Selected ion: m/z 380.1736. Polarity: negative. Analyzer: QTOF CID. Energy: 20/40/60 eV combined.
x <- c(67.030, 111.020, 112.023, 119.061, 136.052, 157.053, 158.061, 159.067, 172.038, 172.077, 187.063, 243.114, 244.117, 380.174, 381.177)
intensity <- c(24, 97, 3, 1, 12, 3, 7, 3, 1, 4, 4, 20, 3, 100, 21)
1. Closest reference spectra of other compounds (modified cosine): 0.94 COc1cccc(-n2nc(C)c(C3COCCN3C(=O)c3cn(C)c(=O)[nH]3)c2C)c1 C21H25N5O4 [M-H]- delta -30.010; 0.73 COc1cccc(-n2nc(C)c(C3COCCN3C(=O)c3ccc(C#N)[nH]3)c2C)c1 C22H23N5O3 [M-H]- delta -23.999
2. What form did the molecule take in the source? [M-H]-
3. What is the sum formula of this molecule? C20H23N5O3
4. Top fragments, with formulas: 243.114 C14H15N2O2-, 136.052 C6H6N3O-, 67.030 C3H3N2-
5. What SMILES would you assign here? COc1cccc(-n2nc(C)c(C3COCCN3C(=O)c3cc[nH]n3)c2C)c1
